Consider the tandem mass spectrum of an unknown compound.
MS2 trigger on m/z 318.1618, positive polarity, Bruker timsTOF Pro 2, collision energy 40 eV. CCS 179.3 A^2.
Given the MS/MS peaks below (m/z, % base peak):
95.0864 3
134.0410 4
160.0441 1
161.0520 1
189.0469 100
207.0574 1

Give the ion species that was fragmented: [M+H]+
Write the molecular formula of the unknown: C17H20FN3O2
Predicted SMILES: O=C(NC1CCC(CO)CC1)c1ccn(-c2ccc(F)cc2)n1
